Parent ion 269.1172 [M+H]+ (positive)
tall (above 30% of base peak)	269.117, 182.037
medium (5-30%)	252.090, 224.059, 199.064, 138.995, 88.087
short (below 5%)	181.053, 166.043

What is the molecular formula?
C12H17ClN4O
Write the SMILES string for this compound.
CCNC(N)=NCCNC(=O)c1ccc(Cl)cc1
Instrument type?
Bruker timsTOF Pro 2
CE:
20 eV
Collision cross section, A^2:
166.3
